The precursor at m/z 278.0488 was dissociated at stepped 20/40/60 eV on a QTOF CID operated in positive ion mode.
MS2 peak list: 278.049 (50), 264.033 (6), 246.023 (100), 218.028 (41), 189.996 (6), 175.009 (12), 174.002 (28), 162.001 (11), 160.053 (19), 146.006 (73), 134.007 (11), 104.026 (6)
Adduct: [M+H]+
Neutral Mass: 277.0409
Formula: C13H11NO4S
Rdbe: 9
Groups: ester, methoxy, benzene ring, thiazole
Smiles: COC(=O)c1nc(-c2ccc3c(c2)OCCO3)cs1
